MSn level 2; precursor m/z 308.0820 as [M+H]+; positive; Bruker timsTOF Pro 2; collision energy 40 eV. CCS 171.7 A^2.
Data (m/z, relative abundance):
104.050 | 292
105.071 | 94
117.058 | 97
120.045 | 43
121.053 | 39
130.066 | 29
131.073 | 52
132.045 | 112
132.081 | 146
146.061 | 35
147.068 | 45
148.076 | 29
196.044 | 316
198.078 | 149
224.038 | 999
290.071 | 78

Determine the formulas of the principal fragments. 224.038 C10H10NO3S+; 198.078 C10H8N5+; 196.044 C9H10NO2S+; 132.081 C9H10N+; 104.050 C7H6N+. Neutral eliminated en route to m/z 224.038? C2H4N4. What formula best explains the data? C12H13N5O3S. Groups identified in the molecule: amide, aniline nitrogen, sulfonamide, benzene ring. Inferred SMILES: O=C(Nc1nnc[nH]1)c1cccc(N2CCCS2(=O)=O)c1.
